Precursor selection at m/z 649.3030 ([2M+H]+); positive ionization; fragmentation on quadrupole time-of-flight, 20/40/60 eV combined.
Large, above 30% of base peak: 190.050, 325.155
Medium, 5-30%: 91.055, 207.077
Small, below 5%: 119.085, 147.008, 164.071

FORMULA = C19H20N2O3
DIAGNOSTIC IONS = 91.055 = benzyl/tropylium
SMILES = CC(CNC(=O)c1ccc2c(c1)C(=O)NCCO2)c1ccccc1
